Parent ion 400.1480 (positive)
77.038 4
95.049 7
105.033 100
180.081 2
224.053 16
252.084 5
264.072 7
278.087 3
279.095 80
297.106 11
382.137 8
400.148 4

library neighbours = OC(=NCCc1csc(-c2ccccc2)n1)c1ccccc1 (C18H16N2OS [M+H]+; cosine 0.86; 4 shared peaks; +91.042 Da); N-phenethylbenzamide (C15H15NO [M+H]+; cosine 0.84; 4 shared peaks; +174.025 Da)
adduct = [M+H]+
candidate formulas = C24H21N3OS (+0.5 ppm), C19H24F2NO4P (-0.9 ppm), C14H27F5NO2PS (-3.3 ppm); 68 CHNOPSFCl formulas within 5 ppm
formula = C24H21N3OS
smiles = CCc1nc(-c2cccc(C)c2)c(-c2ccnc(NC(=O)c3ccccc3)c2)s1
instrument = Orbitrap ID-X
collision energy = NCE 45
